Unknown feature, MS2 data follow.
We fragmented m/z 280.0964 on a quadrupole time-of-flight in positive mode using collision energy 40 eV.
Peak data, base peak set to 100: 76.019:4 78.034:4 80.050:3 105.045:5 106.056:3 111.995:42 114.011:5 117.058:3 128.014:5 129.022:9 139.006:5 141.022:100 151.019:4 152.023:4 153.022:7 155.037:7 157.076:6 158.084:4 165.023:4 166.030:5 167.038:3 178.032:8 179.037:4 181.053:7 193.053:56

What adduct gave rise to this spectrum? [M+H]+. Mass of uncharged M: 279.0887. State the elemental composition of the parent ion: C12H15ClN5O+. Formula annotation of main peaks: 193.053 C10H10ClN2+, 141.022 C6H6ClN2+, 111.995 C5H3ClN+. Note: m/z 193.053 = C10H10ClN2+. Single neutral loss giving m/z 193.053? C2H5N3O. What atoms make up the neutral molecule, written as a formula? C12H14ClN5O. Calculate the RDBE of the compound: 8. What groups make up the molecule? alcohol; aniline nitrogen; pyridine; pyrrolidine; aryl chloride. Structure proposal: OC1(Cn2ccnn2)CCN(c2ncccc2Cl)C1. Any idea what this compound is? 1-(3-chloropyridin-2-yl)-3-[(1H-1,2,3-triazol-1-yl)methyl]pyrrolidin-3-ol.
